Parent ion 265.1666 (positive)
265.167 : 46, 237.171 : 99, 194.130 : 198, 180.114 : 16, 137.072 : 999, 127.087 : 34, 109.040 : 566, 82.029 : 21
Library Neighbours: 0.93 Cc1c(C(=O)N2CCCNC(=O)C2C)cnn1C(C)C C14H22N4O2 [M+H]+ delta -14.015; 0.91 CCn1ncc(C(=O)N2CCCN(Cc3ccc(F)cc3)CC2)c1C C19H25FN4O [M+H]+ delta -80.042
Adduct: [M+H]+
Neutral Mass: 264.1586
Candidate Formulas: C13H20N4O2 (+2.6 ppm), C13H28OS2 (+4.4 ppm), C8H21ClN8 (+5.9 ppm); 7 CHNOPSFCl formulas within 10 ppm
Formula: C13H20N4O2
Precursor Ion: C13H21N4O2+
Fragments: 194.130 C10H16N3O+; 137.072 C7H9N2O+; 109.040 C5H5N2O+
Smiles: CCn1cc(C(=O)N2CCCNC(=O)C2C)c(C)n1
Instrument: Bruker timsTOF Pro 2
Collision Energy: stepped 20/40/60 eV
Ccs: 162.6
